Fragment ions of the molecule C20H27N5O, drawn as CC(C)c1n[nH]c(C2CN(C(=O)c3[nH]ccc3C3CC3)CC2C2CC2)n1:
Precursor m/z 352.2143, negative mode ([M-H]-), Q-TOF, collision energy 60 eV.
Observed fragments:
80.0502;25
119.0467;21
133.0761;32
136.0884;65
148.0877;26
160.0878;36
174.1041;115
176.1199;1000
203.1305;91
217.1460;32
219.1623;454
